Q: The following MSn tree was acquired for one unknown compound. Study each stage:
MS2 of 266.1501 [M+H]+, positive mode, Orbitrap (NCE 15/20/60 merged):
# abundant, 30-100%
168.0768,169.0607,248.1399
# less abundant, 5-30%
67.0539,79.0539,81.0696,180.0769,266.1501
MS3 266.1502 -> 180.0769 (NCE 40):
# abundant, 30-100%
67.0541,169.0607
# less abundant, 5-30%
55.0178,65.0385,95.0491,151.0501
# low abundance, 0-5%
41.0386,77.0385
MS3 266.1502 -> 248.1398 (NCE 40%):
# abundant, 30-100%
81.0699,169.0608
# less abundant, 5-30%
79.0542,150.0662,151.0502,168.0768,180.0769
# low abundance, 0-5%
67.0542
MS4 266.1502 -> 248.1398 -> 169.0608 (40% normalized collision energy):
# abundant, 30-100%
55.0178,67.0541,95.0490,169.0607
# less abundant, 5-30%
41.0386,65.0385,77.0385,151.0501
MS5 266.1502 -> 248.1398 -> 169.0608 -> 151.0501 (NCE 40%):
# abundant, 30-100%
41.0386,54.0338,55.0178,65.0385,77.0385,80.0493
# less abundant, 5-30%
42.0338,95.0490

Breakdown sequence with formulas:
C13H20N3O3+ -(C5H10O)-> C8H10N3O2+
C13H20N3O3+ -(H2O)-> C13H18N3O2+
Formula: C13H19N3O3
Smiles: Cc1n[nH]c(=O)c(C(=O)NCC2CCCC2O)c1C
